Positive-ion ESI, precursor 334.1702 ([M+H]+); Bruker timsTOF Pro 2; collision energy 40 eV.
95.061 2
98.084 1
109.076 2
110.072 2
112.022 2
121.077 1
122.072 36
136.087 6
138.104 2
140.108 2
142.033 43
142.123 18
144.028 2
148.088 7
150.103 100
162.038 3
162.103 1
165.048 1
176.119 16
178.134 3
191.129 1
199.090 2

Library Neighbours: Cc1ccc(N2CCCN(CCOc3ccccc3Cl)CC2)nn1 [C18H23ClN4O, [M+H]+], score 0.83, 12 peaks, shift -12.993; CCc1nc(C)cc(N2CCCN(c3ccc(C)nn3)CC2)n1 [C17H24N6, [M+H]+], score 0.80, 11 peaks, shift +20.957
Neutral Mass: 333.1623
Candidate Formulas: C16H23N5OS (+1.8 ppm), C13H27N5OS2 (-8.3 ppm), C20H25ClFN (-9.1 ppm); 34 CHNOPSFCl formulas within 10 ppm
Formula: C16H23N5OS
Fragments: 176.119 C10H14N3+; 162.038 C9H8NS+; 150.103 C8H12N3+; 148.088 C8H10N3+; 142.033 C6H8NOS+; 136.087 C7H10N3+; 122.072 C6H8N3+
Smiles: COCc1nc(CN2CCCN(c3ccc(C)nn3)CC2)cs1
